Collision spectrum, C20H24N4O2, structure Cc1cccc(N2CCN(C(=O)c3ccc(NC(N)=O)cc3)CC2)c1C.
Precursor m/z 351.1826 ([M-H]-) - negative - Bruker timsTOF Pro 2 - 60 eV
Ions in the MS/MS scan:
strong (>30%): 92.051
medium (5-30%): 90.035 91.042 120.045 130.066 134.062 144.081 147.056 159.055 308.179
weak (<5%): 117.044 118.029 119.037 120.081 131.061 133.051
CCS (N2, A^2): 200.6
